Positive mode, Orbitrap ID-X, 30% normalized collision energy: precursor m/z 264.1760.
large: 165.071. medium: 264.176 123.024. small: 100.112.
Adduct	[M+H]+
Formula	C16H22FNO
Precursor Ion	C16H23FNO+
Fragments	165.071 C10H10FO+; 123.024 C7H4FO+
Smiles	CC1CCN(CCCC(=O)c2ccc(F)cc2)CC1
Name	Melperone
